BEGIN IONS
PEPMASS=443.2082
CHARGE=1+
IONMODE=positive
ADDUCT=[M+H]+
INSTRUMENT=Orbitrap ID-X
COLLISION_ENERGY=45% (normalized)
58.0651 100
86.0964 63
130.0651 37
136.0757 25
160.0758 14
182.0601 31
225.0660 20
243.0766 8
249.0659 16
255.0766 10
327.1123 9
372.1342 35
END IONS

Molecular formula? C26H26N4O3. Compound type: Indoles and derivatives / N-alkylindoles. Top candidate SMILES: COc1ccc2c(c1)c(C1=C(c3c[nH]c4ccccc34)C(=O)NC1=O)cn2CCCN(C)C.
